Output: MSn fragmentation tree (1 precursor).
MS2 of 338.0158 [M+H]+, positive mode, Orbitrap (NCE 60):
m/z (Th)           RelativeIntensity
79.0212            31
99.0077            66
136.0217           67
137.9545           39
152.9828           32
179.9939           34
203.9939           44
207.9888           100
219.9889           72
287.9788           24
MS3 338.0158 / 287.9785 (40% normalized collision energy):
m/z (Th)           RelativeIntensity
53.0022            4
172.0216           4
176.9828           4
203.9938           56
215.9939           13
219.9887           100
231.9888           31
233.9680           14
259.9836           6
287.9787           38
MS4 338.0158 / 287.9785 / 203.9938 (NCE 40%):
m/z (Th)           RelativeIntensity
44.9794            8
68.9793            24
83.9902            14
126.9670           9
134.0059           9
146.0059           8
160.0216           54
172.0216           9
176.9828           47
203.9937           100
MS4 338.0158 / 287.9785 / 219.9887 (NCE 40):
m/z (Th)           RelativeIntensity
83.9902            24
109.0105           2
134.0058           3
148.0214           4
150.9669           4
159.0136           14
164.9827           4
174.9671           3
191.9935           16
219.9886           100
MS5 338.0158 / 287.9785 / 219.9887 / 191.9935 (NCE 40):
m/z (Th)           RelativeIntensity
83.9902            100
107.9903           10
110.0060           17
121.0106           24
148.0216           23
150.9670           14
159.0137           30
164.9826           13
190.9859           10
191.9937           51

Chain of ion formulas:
C14H12NO5S2+, minus CH6O2 gives C13H6NO3S2+, minus C3O3 gives C10H6NS2+
C14H12NO5S2+, minus CH6O2 gives C13H6NO3S2+, minus C3O2 gives C10H6NOS2+, minus CO gives C9H6NS2+
1. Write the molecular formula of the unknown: C14H11NO5S2
2. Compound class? Organoheterocyclic compounds / Bi- and oligothiophenes
3. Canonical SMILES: COC(=O)c1sc(-c2cccs2)cc1NC(=O)C=CC(=O)O
